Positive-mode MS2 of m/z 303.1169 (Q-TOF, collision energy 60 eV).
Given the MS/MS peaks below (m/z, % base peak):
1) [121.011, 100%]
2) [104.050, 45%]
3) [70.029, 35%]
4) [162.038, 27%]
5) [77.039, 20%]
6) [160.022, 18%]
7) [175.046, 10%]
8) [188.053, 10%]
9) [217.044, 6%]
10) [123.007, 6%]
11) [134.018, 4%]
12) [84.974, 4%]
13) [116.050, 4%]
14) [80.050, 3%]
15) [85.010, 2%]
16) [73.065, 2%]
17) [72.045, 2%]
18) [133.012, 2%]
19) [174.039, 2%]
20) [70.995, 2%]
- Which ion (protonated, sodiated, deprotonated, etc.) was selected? [M+H]+
- what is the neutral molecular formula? C16H18N2O2S
- Functional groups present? amide; benzene ring; morpholine; thiazole
- Proposed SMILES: CCC1CN(C(=O)c2cnc(-c3ccccc3)s2)CCO1
